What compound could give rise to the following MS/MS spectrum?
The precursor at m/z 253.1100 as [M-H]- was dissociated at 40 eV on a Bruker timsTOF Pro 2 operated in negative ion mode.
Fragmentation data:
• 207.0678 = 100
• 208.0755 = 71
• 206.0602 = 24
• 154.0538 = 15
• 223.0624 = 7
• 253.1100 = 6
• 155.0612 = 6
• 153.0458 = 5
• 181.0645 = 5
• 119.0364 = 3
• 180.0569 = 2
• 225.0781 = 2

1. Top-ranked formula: C14H14N4O
2. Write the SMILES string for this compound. CCOCc1cccc(Nc2cncc(C#N)n2)c1
